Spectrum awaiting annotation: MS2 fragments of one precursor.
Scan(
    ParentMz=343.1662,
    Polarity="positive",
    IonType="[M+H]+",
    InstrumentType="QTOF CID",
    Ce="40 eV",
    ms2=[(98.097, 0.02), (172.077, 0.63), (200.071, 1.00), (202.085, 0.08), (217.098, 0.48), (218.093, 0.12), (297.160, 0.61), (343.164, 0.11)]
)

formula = C19H22N2O4
groups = carboxylic acid; amide; methoxy; benzene ring; pyridine
smiles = COc1ccc2nc(C)c(C(=O)NC3(C(=O)O)CCCCC3)cc2c1
